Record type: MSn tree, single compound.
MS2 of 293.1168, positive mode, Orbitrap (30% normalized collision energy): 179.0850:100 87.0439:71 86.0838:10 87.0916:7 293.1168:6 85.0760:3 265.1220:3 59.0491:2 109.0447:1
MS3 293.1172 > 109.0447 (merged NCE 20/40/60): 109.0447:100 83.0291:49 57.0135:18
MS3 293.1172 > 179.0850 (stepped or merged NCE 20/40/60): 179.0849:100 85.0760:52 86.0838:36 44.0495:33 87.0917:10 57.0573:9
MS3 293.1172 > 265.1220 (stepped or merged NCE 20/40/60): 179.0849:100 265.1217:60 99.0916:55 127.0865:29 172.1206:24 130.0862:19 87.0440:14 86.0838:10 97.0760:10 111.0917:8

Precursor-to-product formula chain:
C11H21N2O5S+ -(C5H6O3)-> C6H15N2O2S+
C11H21N2O5S+ -(CO)-> C10H21N2O4S+
By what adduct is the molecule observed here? [M+H]+. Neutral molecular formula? C11H20N2O5S. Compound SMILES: CCS(=O)(=O)N1CCN(C(=O)C2COCCO2)CC1.
